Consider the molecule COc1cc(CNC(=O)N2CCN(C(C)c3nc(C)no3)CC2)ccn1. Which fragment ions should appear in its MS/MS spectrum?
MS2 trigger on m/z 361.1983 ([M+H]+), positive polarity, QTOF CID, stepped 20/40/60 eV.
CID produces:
113.108|100 (C6H13N2+); 277.166|77 (C14H21N4O2+)
165.066|54 (C8H9N2O2+); 197.140|27 (C9H17N4O+)
133.040|10 (C7H5N2O+); 84.081|8 (C5H10N+)
139.087|7 (C7H11N2O+); 123.068|6
